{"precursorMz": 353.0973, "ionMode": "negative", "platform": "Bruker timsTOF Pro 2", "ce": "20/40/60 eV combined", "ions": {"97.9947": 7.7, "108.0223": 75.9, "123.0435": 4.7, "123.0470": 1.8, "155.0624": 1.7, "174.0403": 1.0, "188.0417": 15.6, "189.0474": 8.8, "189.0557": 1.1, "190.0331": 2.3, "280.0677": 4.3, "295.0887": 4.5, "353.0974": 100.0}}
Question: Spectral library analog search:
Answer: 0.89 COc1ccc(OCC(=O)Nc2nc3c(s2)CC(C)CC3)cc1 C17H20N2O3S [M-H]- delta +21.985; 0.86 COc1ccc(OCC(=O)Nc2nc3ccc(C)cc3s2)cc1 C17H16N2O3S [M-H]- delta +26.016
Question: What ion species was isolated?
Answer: [M-H]-
Question: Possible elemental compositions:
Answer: C19H18N2O3S (+2.2 ppm), C9H22ClF2N4O4P (+3.0 ppm), C10H23N6O2PS2 (-4.5 ppm), C16H19F5OS (-8.8 ppm), C18H17F3O4 (-9.4 ppm); 106 CHNOPSFCl formulas within 10 ppm
Question: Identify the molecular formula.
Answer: C19H18N2O3S
Question: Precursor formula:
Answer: C19H17N2O3S-
Question: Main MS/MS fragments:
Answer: 188.0417 C10H8N2S-, 108.0223 C6H4O2-, 97.9947 C3H2N2S-
Question: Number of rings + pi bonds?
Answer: 12
Question: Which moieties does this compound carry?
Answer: amide, methoxy, benzene ring, thiazole
Question: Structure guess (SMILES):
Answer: COc1ccc(OCC(=O)Nc2ncc(Cc3ccccc3)s2)cc1
